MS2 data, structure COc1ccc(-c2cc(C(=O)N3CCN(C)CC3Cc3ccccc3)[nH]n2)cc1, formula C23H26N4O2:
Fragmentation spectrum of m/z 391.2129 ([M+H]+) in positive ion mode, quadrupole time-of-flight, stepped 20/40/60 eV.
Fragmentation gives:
**Abundant (over 30%)** 146.061 [C9H8NO+], 201.067 [C11H9N2O2+], 244.108 [C13H14N3O2+], 391.214 [C23H27N4O2+]
**Less abundant (5 to 30%)** 117.069 [C9H9+], 191.155 [C12H19N2+], 200.082 [C11H10N3O+], 258.124 [C14H16N3O2+]
